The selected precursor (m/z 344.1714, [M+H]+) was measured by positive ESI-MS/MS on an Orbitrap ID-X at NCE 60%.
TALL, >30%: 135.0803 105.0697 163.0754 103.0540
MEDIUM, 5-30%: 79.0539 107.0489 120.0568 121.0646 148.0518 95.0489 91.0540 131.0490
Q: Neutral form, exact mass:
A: 343.1644
Q: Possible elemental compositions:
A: C17H29NO2S2 (+0.4 ppm), C17H21N5O3 (-0.9 ppm), C16H25NO7 (+3.0 ppm), C10H26FN7OS2 (+4.9 ppm); 21 CHNOPSFCl formulas within 5 ppm
Q: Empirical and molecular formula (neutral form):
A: C17H21N5O3
Q: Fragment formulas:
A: 163.0754 C10H11O2+, 135.0803 C9H11O+, 105.0697 C8H9+
Q: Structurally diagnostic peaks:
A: 91.0540 = benzyl/tropylium
Q: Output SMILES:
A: COc1ccc2c(c1)C(n1cc(CN3CCNC(=O)C3)nn1)CCO2
